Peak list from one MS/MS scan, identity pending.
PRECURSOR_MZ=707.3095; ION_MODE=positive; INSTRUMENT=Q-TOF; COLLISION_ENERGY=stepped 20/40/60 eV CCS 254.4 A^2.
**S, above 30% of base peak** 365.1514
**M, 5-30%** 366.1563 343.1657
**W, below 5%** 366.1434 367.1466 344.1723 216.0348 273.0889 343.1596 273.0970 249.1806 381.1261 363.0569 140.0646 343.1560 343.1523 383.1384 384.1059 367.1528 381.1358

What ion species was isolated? [2M+Na]+. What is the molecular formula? C16H26N2O4S. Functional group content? amide, sulfonamide, furan. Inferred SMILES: CN(C)S(=O)(=O)c1cc(C(=O)N(C2CC2)C(C)C(C)C)oc1C. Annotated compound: N-cyclopropyl-4-(dimethylsulfamoyl)-5-methyl-N-(3-methylbutan-2-yl)furan-2-carboxamide.
